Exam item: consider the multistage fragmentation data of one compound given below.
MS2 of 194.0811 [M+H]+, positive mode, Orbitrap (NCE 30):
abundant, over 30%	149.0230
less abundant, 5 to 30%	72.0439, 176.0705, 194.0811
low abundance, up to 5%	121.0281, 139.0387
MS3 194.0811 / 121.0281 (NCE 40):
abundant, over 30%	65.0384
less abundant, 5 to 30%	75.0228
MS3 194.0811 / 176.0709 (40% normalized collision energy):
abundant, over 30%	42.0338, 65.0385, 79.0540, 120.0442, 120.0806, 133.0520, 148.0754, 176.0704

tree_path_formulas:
C10H12NO3+, minus C3H7NO gives C7H5O2+
C10H12NO3+, minus H2O gives C10H10NO2+
Top-ranked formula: C10H11NO3. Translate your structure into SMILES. c1c(C(=O)O)cccc1C(=O)N(C)C. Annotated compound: 3-(dimethylcarbamoyl)benzoic acid.
